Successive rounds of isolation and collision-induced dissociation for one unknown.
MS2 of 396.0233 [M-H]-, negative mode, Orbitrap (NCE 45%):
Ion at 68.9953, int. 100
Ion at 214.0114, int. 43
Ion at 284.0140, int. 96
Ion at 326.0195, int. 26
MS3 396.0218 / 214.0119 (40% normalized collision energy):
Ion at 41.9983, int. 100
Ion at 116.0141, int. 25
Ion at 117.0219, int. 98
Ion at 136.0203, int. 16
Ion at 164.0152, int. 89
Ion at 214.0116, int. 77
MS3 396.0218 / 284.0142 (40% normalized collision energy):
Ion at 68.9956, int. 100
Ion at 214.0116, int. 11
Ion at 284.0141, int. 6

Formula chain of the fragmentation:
C16H9ClF6NO2-, minus C7H6ClF3 gives C9H3F3NO2-
FORMULA	C16H10ClF6NO2
SMILES	O=C(Nc1ccc(C(O)(C(F)(F)F)C(F)(F)F)cc1)c1ccccc1Cl
